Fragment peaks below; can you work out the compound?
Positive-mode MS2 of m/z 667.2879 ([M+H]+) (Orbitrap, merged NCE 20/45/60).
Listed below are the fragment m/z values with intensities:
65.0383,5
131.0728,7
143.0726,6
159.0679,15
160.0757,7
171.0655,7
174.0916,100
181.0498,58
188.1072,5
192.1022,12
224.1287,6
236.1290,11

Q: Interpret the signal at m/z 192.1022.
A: C11H14NO2+
Q: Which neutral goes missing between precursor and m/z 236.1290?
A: C22H25NO8
Q: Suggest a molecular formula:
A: C35H42N2O11
Q: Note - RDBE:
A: 16
Q: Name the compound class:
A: Alkaloids and derivatives / Yohimbine alkaloids
Q: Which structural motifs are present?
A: ester, methoxy, tertiary amine, benzene ring, indole, piperidine
Q: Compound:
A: syrosingopine
Q: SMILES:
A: CCOC(=O)Oc1c(OC)cc(C(=O)OC2CC3CN4CCc5c([nH]c6cc(OC)ccc56)C4CC3C(C(=O)OC)C2OC)cc1OC
